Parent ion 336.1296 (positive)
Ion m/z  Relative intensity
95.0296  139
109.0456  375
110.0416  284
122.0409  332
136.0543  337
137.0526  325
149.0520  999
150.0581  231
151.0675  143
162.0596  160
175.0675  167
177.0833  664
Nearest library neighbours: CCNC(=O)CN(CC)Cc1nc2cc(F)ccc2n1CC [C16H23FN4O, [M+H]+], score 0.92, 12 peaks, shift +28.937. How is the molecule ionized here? [M+H]+. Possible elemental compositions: C15H18FN5OS (+2.1 ppm), C11H18FN5O6 (-5.3 ppm), C11H20F3NO7 (+9.4 ppm); 56 CHNOPSFCl formulas within 10 ppm. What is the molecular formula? C15H18FN5OS. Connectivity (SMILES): CCn1c(CSc2nncn2CCOC)nc2cc(F)ccc21. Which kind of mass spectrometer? Bruker timsTOF Pro 2. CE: 60 eV. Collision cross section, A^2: 177.0.
